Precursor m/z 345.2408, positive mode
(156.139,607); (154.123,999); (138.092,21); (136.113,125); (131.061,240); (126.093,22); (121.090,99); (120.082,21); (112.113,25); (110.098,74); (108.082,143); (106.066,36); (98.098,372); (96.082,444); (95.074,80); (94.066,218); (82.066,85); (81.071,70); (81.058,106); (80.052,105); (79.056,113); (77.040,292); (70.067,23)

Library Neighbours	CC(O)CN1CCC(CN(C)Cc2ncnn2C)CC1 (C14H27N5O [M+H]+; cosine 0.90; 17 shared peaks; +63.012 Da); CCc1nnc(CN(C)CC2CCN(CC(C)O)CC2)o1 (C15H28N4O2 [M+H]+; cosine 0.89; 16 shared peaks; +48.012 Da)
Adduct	[M+H]+
Neutral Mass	344.2325
Candidate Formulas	C16H33N4O2P (-1.7 ppm), C18H28N6O (+3.1 ppm), C23H30F2 (+5.7 ppm), C13H28F4N6 (+6.9 ppm), C19H33FO4 (-8.0 ppm); 17 CHNOPSFCl formulas within 10 ppm
Formula	C18H28N6O
Diagnostic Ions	77.040 = phenyl
Groups	alcohol; tertiary amine; benzene ring; piperidine
Smiles	C1CC(CN(C)Cc2nnnn2-c2ccccc2)CCN1CC(C)O
Instrument	Bruker timsTOF Pro 2
Collision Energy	60 eV
Ccs	182.0
